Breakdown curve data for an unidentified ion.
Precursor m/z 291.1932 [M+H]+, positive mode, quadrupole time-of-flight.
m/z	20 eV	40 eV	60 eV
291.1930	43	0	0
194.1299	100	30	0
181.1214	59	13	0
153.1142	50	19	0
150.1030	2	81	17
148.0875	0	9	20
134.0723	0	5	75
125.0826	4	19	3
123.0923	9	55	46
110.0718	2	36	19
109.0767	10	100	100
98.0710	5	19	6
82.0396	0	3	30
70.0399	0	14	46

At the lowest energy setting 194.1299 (C10H16N3O+) is the base peak; at the highest, 109.0767 (C6H9N2+) is.
Question: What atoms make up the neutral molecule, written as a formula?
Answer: C14H22N6O
Question: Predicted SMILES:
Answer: n1cnc(CN2CCOCC2c2c(C)n[nH]c2C)n1CC
